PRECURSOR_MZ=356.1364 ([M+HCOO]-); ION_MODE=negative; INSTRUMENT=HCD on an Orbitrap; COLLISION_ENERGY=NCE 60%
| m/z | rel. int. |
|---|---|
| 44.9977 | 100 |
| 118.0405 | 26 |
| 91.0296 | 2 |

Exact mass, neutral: 311.1382. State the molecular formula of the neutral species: C16H17N5O2. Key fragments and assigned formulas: 118.0405 C6H4N3-. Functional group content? methoxy, urea, benzene ring, pyridine. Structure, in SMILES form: COc1ccc(CNC(=O)NCc2nnc3ccccn23)cc1.
